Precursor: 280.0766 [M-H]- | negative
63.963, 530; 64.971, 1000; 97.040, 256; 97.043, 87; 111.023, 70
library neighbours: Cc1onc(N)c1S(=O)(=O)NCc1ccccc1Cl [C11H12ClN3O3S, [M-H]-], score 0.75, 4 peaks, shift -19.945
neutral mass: 281.0834
candidate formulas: C6H14F3N3O6 (+1.4 ppm), C12H15N3O3S (+1.7 ppm), C9H13F6NO2 (-4.2 ppm), C7H16ClN7OS (+4.7 ppm); 32 CHNOPSFCl formulas within 10 ppm
formula: C12H15N3O3S
fragments: 97.040 C4H5N2O-, 64.971 HO2S-, 63.963 O2S-
smiles: c1cc(CNS(=O)(=O)c2c(N)noc2C)ccc1C
instrument: Bruker timsTOF Pro 2
collision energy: 60 eV
ccs: 164.4
